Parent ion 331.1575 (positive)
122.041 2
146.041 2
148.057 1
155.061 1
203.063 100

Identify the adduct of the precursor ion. [M+H]+. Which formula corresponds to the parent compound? C17H19FN4O2. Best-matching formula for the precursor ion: C17H20FN4O2+. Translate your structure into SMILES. Cc1cn(-c2ccccc2F)nc1C(=O)NC1CCC(C(N)=O)C1. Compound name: rac-N-[(1R,3S)-3-carbamoylcyclopentyl]-1-(2-fluorophenyl)-4-methyl-1H-pyrazole-3-carboxamide. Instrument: Bruker timsTOF Pro 2. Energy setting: 40 eV. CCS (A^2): 179.8.
